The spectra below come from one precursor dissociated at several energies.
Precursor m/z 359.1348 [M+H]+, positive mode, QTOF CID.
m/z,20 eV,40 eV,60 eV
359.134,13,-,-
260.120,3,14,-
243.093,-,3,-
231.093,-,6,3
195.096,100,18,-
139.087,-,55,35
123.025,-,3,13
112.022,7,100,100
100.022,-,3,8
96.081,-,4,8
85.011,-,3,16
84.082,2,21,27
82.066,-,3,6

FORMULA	C18H19FN4OS
NAME	2-[5-(2-fluorophenyl)-1,3,4-oxadiazol-2-yl]-1-[(4-methyl-1,3-thiazol-5-yl)methyl]piperidine
SMILES	Cc1ncsc1CN1CCCCC1c1nnc(-c2ccccc2F)o1
